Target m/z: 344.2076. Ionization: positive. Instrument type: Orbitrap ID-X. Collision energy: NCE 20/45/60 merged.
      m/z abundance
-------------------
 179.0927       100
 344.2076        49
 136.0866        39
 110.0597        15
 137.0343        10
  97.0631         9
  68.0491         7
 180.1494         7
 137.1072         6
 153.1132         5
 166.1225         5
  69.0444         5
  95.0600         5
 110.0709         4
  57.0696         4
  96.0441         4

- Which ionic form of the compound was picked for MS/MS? [M+H]+
- Which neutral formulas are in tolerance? C18H33NOS2 (-0.1 ppm), C13H26ClN9 (+1.0 ppm), C18H25N5O2 (-1.5 ppm), C9H27FN9O2P (-1.8 ppm), C12H30ClN5O4 (+4.9 ppm); 16 CHNOPSFCl formulas within 5 ppm
- what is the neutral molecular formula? C18H25N5O2
- Annotate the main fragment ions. 179.0927 C8H11N4O+, 136.0866 C7H10N3+, 110.0597 C6H8NO+, 97.0631 C4H7N3+, 68.0491 C4H6N+
- Report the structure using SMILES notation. N(C(=O)NC1CCc2nc(C)nn2C1)c1cccc(OCC(C)C)c1
